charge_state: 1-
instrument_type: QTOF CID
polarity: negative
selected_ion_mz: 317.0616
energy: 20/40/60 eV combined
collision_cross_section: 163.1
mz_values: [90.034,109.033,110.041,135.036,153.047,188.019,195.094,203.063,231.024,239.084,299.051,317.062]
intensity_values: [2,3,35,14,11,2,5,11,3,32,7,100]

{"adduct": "[M-H]-", "candidate_formulas": "C12H15FN2O5S (+1.0 ppm), C13H16F2N2OS2 (+5.2 ppm), C8H6F4N10 (-7.6 ppm); 79 CHNOPSFCl formulas within 10 ppm", "formula": "C12H15FN2O5S", "smiles": "CS(=O)(=O)Nc1ccc(F)cc1C(=O)NCCCC(=O)O"}
